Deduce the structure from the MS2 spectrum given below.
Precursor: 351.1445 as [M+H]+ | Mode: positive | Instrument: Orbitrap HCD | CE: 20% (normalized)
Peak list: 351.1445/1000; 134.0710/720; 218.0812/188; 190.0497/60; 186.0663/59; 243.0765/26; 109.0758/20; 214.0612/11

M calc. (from [M+H]+): 351.1445 - 1.0073 = 350.1372 Da
Within 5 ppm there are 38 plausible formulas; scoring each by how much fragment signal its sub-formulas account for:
C19H18N4O3 -1.9 ppm, 100%
C10H20FN8O3P -2.2 ppm, 100%
C12H18N10OS -3.9 ppm, 100%
Fragment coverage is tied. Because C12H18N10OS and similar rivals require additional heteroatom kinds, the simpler C19H18N4O3 is chosen (-1.9 ppm; RDBE 13).
Breaking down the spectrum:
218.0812 C12H12NO3+, loss of C7H7N3
190.0497 C10H8NO3+, loss of C9H11N3
186.0663 C10H8N3O+, loss of C9H11NO2
134.0710 C7H8N3+, loss of C12H11NO3
Structure: CCOc1ccccc1NC(=O)C1CC(=O)n2c(nc3ccccc32)N1 (C19H18N4O3).
